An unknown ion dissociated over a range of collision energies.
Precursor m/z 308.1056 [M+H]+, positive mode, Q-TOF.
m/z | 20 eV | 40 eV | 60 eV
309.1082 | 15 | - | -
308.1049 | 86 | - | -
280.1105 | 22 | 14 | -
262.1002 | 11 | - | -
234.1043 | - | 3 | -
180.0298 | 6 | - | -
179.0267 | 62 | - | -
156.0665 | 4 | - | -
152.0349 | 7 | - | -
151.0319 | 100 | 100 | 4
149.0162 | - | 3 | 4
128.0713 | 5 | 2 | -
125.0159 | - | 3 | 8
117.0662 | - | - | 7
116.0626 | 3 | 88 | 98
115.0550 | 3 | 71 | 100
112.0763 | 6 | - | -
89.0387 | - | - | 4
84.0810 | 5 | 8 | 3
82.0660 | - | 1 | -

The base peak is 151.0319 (C9H8Cl+) when the collision energy is low and 115.0550 (C9H7+) when it is high.
{"fragments": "280.1105 C15H19ClNO2+, 262.1002 C15H17ClNO+, 179.0267 C10H8ClO+, 151.0319 C9H8Cl+, 116.0626 C9H8+, 115.0550 C9H7+", "formula": "C16H18ClNO3", "smiles": "c1ccc(C2(C(=O)N3CCC(C)(C(=O)O)C3)CC2)cc1Cl"}
